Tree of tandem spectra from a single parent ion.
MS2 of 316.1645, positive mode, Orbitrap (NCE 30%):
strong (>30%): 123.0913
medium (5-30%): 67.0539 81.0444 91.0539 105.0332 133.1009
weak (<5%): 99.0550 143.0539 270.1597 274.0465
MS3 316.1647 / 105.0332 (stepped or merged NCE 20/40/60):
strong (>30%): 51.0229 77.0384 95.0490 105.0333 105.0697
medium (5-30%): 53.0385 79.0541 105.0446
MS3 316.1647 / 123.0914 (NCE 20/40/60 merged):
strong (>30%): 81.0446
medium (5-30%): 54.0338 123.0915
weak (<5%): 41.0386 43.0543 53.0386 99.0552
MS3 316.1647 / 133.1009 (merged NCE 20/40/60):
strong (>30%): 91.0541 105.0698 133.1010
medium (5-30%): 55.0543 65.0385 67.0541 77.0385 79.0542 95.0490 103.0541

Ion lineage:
C17H22N3O3+, minus C10H17N3O2 gives C7H5O+
C17H22N3O3+, minus C10H11NO3 gives C7H11N2+
1. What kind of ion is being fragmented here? [M+H]+
2. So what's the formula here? C17H21N3O3
3. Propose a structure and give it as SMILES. CC(C)n1ccc(CN2CCOc3ccccc3C2C(=O)O)n1
